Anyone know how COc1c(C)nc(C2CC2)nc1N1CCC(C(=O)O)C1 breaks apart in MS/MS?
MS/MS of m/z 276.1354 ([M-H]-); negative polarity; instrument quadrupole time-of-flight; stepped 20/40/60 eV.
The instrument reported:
Dominant, over 30%: 232.1461, 276.1360
Intermediate, 5 to 30%: 163.0748, 176.0832, 217.1225
Minor, up to 5%: 149.0717, 174.0666, 178.0996
